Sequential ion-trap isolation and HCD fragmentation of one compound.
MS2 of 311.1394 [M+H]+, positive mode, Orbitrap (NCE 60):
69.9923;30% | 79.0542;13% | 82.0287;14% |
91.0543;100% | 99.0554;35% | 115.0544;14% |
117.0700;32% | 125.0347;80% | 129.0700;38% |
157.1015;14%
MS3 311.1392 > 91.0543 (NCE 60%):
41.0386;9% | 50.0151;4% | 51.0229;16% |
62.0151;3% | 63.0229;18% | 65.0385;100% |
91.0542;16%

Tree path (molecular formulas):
C18H19N2O3+ -(C11H12N2O3)-> C7H7+
1. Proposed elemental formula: C18H18N2O3
2. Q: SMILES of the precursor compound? Cc1cc(N2C(=O)C3CCC(c4ccccc4)CC3C2=O)no1
